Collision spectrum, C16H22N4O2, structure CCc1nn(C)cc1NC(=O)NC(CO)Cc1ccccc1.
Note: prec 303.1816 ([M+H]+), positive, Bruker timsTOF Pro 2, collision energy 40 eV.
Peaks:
intense [>30%]: 152.0823
moderate [5-30%]: 91.0551, 124.0518, 117.0707, 109.0767
faint [<5%]: 137.0593, 95.0611, 105.0704
Collision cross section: 178.2
